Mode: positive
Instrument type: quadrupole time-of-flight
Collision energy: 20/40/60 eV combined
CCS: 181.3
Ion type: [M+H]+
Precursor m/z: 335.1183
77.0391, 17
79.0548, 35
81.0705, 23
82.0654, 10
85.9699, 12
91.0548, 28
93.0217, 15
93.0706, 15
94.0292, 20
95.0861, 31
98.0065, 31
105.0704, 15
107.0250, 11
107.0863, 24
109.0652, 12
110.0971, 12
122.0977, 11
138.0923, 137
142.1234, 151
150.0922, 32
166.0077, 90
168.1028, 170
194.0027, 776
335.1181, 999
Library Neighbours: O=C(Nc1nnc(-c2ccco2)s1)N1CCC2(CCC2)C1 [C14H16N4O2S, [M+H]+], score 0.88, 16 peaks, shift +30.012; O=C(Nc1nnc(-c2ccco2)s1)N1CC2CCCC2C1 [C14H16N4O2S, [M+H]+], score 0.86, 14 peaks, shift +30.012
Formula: C15H18N4O3S
Precursor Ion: C15H19N4O3S+
Groups: urea, pyrrolidine, furan
Smiles: O=C(Nc1nnc(-c2ccco2)s1)N1CCC2(CCOCC2)C1
